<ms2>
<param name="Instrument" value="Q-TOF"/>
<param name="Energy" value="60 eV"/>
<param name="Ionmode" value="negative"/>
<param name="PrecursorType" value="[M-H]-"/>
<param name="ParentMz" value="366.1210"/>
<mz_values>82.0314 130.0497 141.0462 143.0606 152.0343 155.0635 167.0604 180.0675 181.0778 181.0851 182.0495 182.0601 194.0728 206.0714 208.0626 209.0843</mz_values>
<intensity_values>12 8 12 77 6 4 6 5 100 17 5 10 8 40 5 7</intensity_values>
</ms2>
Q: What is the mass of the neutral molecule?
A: 367.1281
Q: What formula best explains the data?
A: C18H17N5O4
Q: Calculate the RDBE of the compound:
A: 13
Q: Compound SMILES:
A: Cc1c(C(=O)N2CCOC(C(=O)O)C2)nnn1-c1cccc2cccnc12
